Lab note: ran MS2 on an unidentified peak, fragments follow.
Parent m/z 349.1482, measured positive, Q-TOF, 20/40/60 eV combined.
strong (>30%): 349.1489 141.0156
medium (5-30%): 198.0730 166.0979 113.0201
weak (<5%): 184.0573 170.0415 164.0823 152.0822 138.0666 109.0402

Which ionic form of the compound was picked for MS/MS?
[M+H]+
Formula:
C17H18F2N4O2
Annotation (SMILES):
COc1ccnc(N2CCCN(C(=O)c3c(F)cccc3F)CC2)n1
